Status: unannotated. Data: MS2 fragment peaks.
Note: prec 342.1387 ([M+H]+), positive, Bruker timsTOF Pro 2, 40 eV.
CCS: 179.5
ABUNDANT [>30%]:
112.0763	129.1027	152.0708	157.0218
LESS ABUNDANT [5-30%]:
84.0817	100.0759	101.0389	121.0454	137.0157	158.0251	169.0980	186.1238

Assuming [M+H]+, subtracting the adduct gives 342.1387 - 1.0073 = 341.1314 Da for the neutral.
54 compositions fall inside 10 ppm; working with C16H21ClFN3O2 (+2.3 ppm; RDBE 7).
Identify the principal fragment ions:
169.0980 C8H13N2O2+, loss of C8H9ClFN
157.0218 C8H7ClF+, loss of C8H15N3O2
152.0708 C8H10NO2+, loss of C8H12ClFN2
137.0157 C8H6Cl+, loss of C8H16FN3O2
129.1027 C6H13N2O+, loss of C10H9ClFNO
121.0454 C8H6F+, loss of C8H16ClN3O2
112.0763 C6H10NO+, loss of C10H12ClFN2O
101.0389 C8H5+, loss of C8H17ClFN3O2
84.0817 C5H10N+, loss of C11H12ClFN2O2; tetrahydropyridinium (piperidine type)
Fragment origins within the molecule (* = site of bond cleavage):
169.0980 *CC(=O)N1CCCC(C(N)=O)C1
157.0218 *C(C)c1ccc(F)c(Cl)c1
152.0708 *CC(=O)N1CCCC(C(*)=O)C1
137.0157 *c1ccc(C(*)C)cc1Cl
On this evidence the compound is 1-(2-{[1-(3-chloro-4-fluorophenyl)ethyl]amino}acetyl)piperidine-3-carboxamide (C16H21ClFN3O2), SMILES CC(NCC(=O)N1CCCC(C(N)=O)C1)c1ccc(F)c(Cl)c1.
